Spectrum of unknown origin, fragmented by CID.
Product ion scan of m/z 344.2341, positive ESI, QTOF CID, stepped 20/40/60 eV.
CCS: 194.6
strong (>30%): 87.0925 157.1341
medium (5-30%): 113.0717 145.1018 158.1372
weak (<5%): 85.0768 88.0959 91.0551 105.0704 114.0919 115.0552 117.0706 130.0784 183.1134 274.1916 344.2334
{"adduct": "[M+H]+", "formula": "C20H29N3O2", "smiles": "CC(C)C(=O)N1CCN(C(=O)NC2CC(C)(c3ccccc3)C2)CC1", "name": "N-(3-methyl-3-phenylcyclobutyl)-4-(2-methylpropanoyl)piperazine-1-carboxamide"}
